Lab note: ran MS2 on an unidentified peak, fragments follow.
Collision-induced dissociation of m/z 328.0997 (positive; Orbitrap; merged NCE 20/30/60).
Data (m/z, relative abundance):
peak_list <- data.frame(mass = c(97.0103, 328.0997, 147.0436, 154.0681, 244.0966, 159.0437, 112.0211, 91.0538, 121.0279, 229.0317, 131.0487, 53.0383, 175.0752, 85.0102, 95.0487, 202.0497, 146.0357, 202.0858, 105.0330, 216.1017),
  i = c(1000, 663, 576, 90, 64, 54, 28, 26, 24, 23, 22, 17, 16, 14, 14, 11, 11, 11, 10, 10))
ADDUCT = [M+H]+
FORMULA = C18H17NO3S
GROUPS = amide; benzene ring; thiophene
SMILES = CCCN(Cc1ccsc1)C(=O)c1cc(=O)c2ccccc2o1
